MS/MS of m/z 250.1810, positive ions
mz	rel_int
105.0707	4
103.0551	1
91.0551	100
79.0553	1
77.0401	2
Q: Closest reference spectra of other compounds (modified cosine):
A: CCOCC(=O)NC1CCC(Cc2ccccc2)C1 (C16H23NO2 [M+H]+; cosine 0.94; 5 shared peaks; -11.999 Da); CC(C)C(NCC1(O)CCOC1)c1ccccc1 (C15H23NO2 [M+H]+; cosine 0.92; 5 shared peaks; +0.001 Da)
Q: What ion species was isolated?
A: [M+H]+
Q: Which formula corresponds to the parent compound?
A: C15H23NO2
Q: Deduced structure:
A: COC(C)CC(=O)NC(c1ccccc1)C(C)C
Q: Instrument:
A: Bruker timsTOF Pro 2
Q: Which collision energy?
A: 60 eV
Q: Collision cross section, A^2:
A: 160.7
